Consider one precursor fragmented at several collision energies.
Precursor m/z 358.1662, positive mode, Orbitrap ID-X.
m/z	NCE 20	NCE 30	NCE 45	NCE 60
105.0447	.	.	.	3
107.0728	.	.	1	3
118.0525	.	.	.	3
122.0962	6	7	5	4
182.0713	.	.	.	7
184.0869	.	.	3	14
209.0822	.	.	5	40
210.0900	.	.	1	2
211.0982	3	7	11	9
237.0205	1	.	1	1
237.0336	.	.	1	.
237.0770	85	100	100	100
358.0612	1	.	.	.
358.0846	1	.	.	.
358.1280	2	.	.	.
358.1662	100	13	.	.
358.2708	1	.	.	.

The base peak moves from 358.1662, C21H20N5O+, at the lowest energy to 237.0770, C13H9N4O+, at the highest.
Adduct	[M+H]+
Fragments	237.0770 C13H9N4O+, 211.0982 C12H11N4+, 209.0822 C12H9N4+
Formula	C21H19N5O
Name	1-(3,4-DIMETHYLPHENYL)-3-[2-(PYRIDIN-4-YL)IMIDAZO[1,2-A]PYRIDIN-3-YL]UREA
Smiles	Cc1ccc(NC(=O)Nc2c(-c3ccncc3)nc3ccccn23)cc1C
